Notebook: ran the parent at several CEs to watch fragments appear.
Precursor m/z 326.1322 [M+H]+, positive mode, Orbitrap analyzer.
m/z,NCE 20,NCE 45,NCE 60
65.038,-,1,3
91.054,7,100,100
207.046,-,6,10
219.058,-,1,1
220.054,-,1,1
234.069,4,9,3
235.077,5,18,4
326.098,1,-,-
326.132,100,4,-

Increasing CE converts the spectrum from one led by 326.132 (C18H20N3OS+) to one led by 91.054 (C7H7+).
What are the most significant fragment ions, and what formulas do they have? 235.077 C11H13N3OS+; 207.046 C9H9N3OS+; 91.054 C7H7+. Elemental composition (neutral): C18H19N3OS. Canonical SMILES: Cn1c(NCc2ccccc2)nc2sc3c(c2c1=O)CCCC3.
